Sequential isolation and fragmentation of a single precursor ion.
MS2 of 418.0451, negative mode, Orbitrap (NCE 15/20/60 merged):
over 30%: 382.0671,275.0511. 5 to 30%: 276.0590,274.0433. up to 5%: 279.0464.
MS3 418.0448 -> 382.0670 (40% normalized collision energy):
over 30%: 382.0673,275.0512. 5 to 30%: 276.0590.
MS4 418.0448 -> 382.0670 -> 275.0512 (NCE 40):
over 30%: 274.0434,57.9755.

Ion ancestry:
C19H17ClN3O2S2- -(ClH)-> C19H16N3O2S2- -(C3H7O2S)-> C16H9N3S-
- Which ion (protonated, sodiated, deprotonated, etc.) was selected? [M+Cl]-
- Elemental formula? C19H17N3O2S2
- Compound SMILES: CC(C)S(=O)(=O)c1ccc2nccc(Nc3ccc4scnc4c3)c2c1
